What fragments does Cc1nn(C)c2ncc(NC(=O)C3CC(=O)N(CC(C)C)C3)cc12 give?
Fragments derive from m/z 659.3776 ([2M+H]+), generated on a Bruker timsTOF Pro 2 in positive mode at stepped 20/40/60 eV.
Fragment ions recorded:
mz,intensity,formula
86.096,2,C5H12N+
163.098,3,C8H11N4+
217.109,3,C11H13N4O+
245.105,14,C12H13N4O2+
330.194,100,C17H24N5O2+
Ion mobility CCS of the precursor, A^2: 258.0
